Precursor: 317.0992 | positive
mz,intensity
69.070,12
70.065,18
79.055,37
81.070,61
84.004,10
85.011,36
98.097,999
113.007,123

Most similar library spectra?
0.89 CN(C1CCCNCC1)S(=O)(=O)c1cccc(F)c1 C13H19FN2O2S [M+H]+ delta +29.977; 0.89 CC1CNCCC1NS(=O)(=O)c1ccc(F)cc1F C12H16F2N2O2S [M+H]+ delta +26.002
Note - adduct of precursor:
[M+H]+
Candidate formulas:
C13H20N2O3S2 (+1.2 ppm), C8H12F4N6O3 (+3.9 ppm), C18H17FO2S (-4.4 ppm), C16H11F3N4 (-5.2 ppm), C13H20F4S2 (-7.4 ppm); 64 CHNOPSFCl formulas within 10 ppm
Provide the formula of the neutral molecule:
C13H20N2O3S2
Can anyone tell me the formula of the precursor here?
C13H21N2O3S2+
Identify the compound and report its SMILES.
CS(=O)(=O)c1ccc(CNC(=O)C2CCCCCN2)s1
MS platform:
Bruker timsTOF Pro 2
Collision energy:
60 eV
Collision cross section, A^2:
174.7
